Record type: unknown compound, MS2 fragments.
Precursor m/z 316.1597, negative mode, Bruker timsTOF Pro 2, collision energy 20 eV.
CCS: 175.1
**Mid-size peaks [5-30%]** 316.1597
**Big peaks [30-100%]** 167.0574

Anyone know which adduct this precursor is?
[M-H]-
Identify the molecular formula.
C13H21F2N5O2
Which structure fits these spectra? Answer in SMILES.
COCc1nnc(CNC(=O)N2CC(C)C(F)(F)C(C)C2)[nH]1
